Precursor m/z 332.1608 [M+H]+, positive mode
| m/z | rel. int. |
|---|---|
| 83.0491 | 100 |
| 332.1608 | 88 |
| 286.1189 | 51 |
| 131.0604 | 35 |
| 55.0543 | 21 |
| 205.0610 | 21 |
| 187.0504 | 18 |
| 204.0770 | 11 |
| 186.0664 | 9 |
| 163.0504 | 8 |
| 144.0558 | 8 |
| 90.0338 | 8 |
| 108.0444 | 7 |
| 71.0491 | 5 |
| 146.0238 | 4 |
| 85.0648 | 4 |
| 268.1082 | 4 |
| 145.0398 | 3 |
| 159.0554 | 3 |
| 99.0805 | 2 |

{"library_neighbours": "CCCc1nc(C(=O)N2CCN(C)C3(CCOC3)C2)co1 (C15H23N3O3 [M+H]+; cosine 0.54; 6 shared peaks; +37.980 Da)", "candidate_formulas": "C17H21N3O4 (+1.0 ppm), C10H27ClN5O3P (-1.5 ppm), C14H25ClF3NO2 (+2.8 ppm), C9H25N5O6S (+2.9 ppm), C16H26ClNO4 (-4.6 ppm); 22 CHNOPSFCl formulas within 5 ppm", "formula": "C17H21N3O4", "neutral_losses": "C2H6O (ethanol) to 286.1189", "smiles": "C1OCCC(NC(=O)c2cccn3c(=O)cc(C)nc23)C1OCC", "instrument": "Orbitrap ID-X", "collision_energy": "NCE 20/30/60 merged"}
